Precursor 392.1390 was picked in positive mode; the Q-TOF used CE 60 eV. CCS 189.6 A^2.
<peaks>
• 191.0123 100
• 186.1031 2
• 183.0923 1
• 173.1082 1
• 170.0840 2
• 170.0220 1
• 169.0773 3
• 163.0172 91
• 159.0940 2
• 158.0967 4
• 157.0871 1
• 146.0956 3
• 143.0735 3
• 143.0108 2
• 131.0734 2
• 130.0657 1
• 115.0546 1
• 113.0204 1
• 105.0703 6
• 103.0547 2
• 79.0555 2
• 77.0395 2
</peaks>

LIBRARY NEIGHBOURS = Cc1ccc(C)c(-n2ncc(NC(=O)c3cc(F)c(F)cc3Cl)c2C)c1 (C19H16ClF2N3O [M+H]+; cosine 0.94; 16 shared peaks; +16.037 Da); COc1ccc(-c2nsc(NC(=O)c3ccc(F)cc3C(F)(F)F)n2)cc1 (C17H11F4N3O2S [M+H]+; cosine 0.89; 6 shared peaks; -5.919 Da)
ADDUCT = [M+H]+
NEUTRAL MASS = 391.1308
FORMULA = C20H17F4N3O
FRAGMENTS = 191.0123 C8H3F4O+, 163.0172 C7H3F4+, 105.0703 C8H9+
GROUPS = amide; benzene ring; pyrazole; trifluoromethyl; aryl fluoride
SMILES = Cc1ccc(C)c(-n2ncc(NC(=O)c3ccc(F)cc3C(F)(F)F)c2C)c1
